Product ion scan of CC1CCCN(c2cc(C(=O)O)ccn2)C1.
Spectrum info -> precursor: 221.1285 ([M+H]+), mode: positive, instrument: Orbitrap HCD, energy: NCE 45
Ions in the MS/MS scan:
SMALL at m/z 165.0659 [C8H9N2O2+],177.0659 [C9H9N2O2+],191.0815 [C10H11N2O2+].
MEDIUM at m/z 83.0854 [C6H11+],139.0502 [C6H7N2O2+],219.1129.
LARGE at m/z 55.0542 [C4H7+],151.0502 [C7H7N2O2+],221.1285 [C12H17N2O2+].
